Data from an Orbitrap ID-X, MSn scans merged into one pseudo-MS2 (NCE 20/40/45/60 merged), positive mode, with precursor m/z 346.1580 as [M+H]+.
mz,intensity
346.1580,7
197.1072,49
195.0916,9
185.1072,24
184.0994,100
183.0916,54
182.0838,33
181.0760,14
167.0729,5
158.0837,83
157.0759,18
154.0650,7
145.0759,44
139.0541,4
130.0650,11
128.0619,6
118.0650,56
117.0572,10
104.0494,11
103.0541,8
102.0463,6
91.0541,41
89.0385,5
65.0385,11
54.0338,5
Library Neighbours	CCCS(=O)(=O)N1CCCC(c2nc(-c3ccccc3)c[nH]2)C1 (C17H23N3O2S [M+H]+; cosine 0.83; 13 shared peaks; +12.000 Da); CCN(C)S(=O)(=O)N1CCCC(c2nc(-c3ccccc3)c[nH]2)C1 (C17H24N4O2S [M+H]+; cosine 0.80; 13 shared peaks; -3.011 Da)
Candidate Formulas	C15H27ClF3NS (+0.7 ppm), C18H23N3O2S (-1.1 ppm), C10H25ClFN7OS (-1.9 ppm); 27 CHNOPSFCl formulas within 5 ppm
Formula	C18H23N3O2S
Fragments	184.0994 C12H12N2+; 183.0916 C12H11N2+; 158.0837 C10H10N2+
Smiles	O=S(=O)(CCC1CC1)N1CCCC1c1ncc(-c2ccccc2)[nH]1
